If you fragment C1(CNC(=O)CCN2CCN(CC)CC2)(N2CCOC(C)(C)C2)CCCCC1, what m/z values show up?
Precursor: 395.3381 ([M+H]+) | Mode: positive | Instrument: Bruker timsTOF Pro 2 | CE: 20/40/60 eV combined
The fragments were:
[395.3386,89]
[281.2296,8]
[280.2380,16]
[166.1228,16]
[127.1235,100]
[115.1233,7]
[84.0809,24]
[70.0654,13]
CCS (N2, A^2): 200.5
